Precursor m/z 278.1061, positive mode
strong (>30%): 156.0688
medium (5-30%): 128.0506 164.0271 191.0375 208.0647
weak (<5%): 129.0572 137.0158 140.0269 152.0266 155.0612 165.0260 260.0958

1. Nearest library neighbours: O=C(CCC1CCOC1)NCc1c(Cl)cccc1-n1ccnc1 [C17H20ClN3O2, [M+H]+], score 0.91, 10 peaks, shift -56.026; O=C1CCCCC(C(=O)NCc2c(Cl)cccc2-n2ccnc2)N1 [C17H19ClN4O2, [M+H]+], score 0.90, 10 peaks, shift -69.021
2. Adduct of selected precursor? [M+H]+
3. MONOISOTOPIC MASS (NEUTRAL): 277.0982
4. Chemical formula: C14H16ClN3O
5. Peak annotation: 191.0375 C10H8ClN2+; 164.0271 C9H7ClN+; 156.0688 C10H8N2+
6. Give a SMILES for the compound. C(C)CC(=O)NCc1c(Cl)cccc1-n1ccnc1
7. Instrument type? Bruker timsTOF Pro 2
8. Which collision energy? 40 eV
9. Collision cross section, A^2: 162.4
